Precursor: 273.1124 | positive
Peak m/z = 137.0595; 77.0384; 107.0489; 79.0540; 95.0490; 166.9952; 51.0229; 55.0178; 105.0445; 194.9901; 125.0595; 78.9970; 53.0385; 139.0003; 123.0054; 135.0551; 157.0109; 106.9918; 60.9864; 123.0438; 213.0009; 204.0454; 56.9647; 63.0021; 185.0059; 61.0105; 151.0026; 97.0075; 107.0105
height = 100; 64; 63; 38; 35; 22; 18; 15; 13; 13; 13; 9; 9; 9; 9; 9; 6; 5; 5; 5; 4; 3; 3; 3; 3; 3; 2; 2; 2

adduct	[M+H]+
candidate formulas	C16H16O4 (+1.0 ppm), C9H16N6O2S (-1.5 ppm), C7H10F2N10 (-2.5 ppm), C13H17FO5 (-3.2 ppm); 15 CHNOPSFCl formulas within 5 ppm
formula	C16H16O4
precursor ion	C16H17O4+
fragments	137.0595 C8H9O2+; 125.0595 C7H9O2+; 123.0438 C7H7O2+; 107.0489 C7H7O+; 95.0490 C6H7O+; 79.0540 C6H7+; 77.0384 C6H5+; 55.0178 C3H3O+
diagnostic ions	107.0489 = hydroxybenzyl; 77.0384 = phenyl
np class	Shikimates and Phenylpropanoids / Flavonoids / Chalcones
smiles	c1(O)ccc(CCC(=O)c2ccc(O)cc2)c(OC)c1
name	Loureirin C
main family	Asparagaceae
instrument	Orbitrap ID-X, MSn scans merged into one pseudo-MS2
collision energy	stepped or merged NCE 15/20/40/60
